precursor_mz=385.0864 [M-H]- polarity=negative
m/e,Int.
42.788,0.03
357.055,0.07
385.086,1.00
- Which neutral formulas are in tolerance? C19H18N2O5S (+0.1 ppm), C21H15N4O2P (+1.1 ppm), C11H22N4O7S2 (+1.8 ppm), C16H25ClF2O2S2 (-4.1 ppm), C14H19ClF4N4S (-4.7 ppm); 95 CHNOPSFCl formulas within 5 ppm
- Which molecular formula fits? C19H18N2O5S
- Precursor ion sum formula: C19H17N2O5S-
- Rings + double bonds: 12
- Which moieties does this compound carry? aniline nitrogen; sulfonamide; benzene ring
- Which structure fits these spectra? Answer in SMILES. Cc1noc(C)c1-c1ccc(S(=O)(=O)Nc2ccc3c(c2)OCCO3)cc1
- Compound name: N-(2,3-DIHYDRO-1,4-BENZODIOXIN-6-YL)-4-(3,5-DIMETHYL-1,2-OXAZOL-4-YL)BENZENE-1-SULFONAMIDE
- Which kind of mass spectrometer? Orbitrap ID-X
- Which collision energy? NCE 20
